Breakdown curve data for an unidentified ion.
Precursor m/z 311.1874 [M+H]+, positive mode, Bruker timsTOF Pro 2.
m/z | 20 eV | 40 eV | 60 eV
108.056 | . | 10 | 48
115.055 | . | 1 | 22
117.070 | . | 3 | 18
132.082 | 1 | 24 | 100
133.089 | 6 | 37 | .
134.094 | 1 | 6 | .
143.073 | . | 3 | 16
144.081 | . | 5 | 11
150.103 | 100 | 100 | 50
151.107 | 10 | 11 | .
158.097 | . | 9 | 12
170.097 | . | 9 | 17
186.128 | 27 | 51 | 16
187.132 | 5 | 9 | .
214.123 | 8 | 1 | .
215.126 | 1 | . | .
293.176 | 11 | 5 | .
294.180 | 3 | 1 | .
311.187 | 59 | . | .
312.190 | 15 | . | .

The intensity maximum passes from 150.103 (C8H12N3+) at low energy to 132.082 (C9H10N+) at high energy.
FRAGMENTS: 293.176 C18H21N4+, 186.128 C13H16N+, 170.097 C12H12N+, 158.097 C11H12N+, 150.103 C8H12N3+, 144.081 C10H10N+, 143.073 C10H9N+, 133.089 C9H11N+
FORMULA: C18H22N4O
SMILES: Cn1cc(N2CCCC(Nc3ccc4c(c3)CCC4)C2=O)cn1
